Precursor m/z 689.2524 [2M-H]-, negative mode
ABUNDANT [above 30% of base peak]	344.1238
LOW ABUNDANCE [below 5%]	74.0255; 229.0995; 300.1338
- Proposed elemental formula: C15H18F3N3O3
- Groups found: carboxylic acid, amide, tertiary amine, aniline nitrogen, benzene ring, piperazine, trifluoromethyl
- Translate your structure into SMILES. O=C(O)CNC(=O)CN1CCN(c2ccc(C(F)(F)F)cc2)CC1
- Compound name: 2-(2-{4-[4-(trifluoromethyl)phenyl]piperazin-1-yl}acetamido)acetic acid
- MS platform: Bruker timsTOF Pro 2
- Which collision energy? 40 eV
- CCS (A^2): 251.2
